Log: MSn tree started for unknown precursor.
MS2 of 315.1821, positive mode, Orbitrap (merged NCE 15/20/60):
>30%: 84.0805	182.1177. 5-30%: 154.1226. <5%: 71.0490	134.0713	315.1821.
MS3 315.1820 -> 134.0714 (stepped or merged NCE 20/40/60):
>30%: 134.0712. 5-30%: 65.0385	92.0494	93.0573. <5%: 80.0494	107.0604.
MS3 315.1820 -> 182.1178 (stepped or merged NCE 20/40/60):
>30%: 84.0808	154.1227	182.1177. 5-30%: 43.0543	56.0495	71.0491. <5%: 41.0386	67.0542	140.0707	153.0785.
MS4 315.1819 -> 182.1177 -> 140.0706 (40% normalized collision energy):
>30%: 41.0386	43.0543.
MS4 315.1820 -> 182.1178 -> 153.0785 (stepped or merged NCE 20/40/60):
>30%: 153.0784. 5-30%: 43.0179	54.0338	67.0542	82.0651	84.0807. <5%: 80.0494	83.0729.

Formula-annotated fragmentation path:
C17H23N4O2+ -(C10H15NO2)-> C7H8N3+
C17H23N4O2+ -(C7H7N3)-> C10H16NO2+ -(C3H6)-> C7H10NO2+
C17H23N4O2+ -(C7H7N3)-> C10H16NO2+ -(C2H5)-> C8H11NO2+
Question: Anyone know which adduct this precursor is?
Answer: [M+H]+
Question: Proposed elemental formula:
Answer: C17H22N4O2
Question: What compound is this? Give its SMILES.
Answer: CCCC(=O)N1CCCCC1C(=O)Nc1nc2ccccc2[nH]1
